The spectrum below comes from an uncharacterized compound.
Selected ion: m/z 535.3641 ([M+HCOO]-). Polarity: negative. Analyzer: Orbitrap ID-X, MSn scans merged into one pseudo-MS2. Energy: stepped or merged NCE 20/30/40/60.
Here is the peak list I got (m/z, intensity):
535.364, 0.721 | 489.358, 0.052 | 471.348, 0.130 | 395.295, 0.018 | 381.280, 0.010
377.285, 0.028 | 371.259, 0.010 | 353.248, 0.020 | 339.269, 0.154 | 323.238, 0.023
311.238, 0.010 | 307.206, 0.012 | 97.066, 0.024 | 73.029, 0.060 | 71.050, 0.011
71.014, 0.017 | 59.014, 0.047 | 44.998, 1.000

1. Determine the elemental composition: C30H50O5
2. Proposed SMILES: C(O)(C(O)CC(C)C1=C2CC(O)C3C4(C)CCC(=O)C(C)(C)C4CCC3(C)C2(C)CC1)C(C)(C)O
3. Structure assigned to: Alisol A
